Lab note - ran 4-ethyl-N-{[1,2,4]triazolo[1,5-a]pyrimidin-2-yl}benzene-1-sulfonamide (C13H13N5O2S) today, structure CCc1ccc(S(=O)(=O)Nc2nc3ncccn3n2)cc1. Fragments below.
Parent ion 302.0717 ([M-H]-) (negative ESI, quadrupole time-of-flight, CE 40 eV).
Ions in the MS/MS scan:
tall, 30-100%: 169.033
medium, 5-30%: 63.962 105.071 133.040 209.039 302.072
short, 0-5%: 92.025 105.033 119.036 121.067
